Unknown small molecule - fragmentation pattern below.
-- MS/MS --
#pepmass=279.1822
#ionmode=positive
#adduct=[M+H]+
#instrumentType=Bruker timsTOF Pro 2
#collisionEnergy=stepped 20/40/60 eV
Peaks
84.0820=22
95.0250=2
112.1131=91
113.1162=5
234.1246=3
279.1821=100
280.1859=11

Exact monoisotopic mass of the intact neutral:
278.1743
Precursor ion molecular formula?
C14H23N4O2+
What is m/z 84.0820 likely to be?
C5H10N+
What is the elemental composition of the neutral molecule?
C14H22N4O2
Rings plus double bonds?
6
Please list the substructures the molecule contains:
amide, tertiary amine, piperidine
Elucidated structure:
CCOc1cnc(C(=O)NC2CCCN(CC)C2)cn1
